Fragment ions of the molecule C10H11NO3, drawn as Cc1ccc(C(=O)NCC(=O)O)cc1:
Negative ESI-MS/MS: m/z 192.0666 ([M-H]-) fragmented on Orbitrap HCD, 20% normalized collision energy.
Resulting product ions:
91.055, 0.22 "C7H7-"
146.061, 0.03 "C9H8NO-"
148.076, 1.00 "C9H10NO-"
192.066, 0.72 "C10H10NO3-"
